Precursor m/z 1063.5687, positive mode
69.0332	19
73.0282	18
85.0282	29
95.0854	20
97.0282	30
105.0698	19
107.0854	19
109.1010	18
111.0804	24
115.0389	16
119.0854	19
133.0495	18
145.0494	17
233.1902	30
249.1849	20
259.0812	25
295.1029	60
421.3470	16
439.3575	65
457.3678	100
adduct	[M+H]+
neutral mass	1062.5611
formula	C52H86O22
precursor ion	C52H87O22+
smiles	CC1(C)CCC23COC4(CCC5C6(C)CCC(OC7OCC(OC8OC(CO)C(O)C(O)C8OC8OCC(O)C(O)C8O)C(O)C7OC7OC(CO)C(O)C(O)C7O)C(C)(CO)C6CCC5(C)C4(C)CC2O)C3C1
name	desglucoanagalloside B
instrument	Orbitrap ID-X, MSn scans merged into one pseudo-MS2
collision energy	NCE 15/20/40/60 merged
